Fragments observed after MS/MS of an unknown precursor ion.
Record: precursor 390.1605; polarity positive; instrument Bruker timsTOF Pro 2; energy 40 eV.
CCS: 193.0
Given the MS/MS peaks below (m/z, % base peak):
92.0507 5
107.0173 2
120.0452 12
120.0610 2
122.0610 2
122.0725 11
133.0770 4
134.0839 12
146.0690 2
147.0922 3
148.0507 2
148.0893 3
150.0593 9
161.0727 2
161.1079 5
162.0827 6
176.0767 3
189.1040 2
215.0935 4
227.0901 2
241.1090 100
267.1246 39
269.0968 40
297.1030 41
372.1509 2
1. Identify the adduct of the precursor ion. [M+H]+
2. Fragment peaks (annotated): 297.1030 C12H17N4O3S+; 267.1246 C15H15N4O+; 241.1090 C13H13N4O+; 150.0593 C5H12NO2S+; 134.0839 C8H10N2+; 122.0725 C6H8N3+; 120.0452 C7H6NO+; 92.0507 C6H6N+
3. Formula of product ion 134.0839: C8H10N2+
4. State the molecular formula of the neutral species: C18H23N5O3S
5. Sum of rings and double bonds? 10
6. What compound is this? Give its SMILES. CS(=O)(=O)CCN1CCN(c2ccc(C(=O)Nc3ccccc3)nn2)CC1
